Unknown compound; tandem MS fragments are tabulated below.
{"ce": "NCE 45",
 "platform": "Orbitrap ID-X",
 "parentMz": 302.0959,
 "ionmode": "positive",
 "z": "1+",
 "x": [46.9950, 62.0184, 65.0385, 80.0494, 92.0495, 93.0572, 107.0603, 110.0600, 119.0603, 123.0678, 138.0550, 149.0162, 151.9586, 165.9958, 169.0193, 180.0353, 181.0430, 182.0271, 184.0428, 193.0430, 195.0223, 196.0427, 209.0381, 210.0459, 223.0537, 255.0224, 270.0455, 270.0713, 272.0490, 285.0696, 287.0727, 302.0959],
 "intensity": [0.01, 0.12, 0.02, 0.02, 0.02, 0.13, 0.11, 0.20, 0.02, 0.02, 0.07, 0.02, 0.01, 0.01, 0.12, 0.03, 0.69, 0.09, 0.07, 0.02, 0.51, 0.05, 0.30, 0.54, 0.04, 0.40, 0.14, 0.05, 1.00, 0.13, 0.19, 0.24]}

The [M+H]+ assignment implies a neutral mass of 302.0959 - 1.0073 = 301.0886 Da.
20 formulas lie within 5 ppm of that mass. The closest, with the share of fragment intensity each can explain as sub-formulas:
C15H15N3O2S +0.4 ppm, 98%
C13H9F2N7 -0.4 ppm, 68%
C7H17ClFN7OS -0.5 ppm, 89%
C14H17ClFNO3 +1.7 ppm, 79%
Best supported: C15H15N3O2S, mass error +0.4 ppm, RDBE 10.
Fragment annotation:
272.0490 C13H10N3O2S+, loss of C2H6
255.0224 C13H7N2O2S+, loss of C2H9N
210.0459 C9H10N2O2S+, loss of C6H6N
195.0223 C8H7N2O2S+, loss of C7H9N
181.0430 C8H9N2OS+, loss of C7H7NO
It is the C15H15N3O2S compound drawn as COc1ccc(OC)c2sc(NCc3ccccn3)nc12.
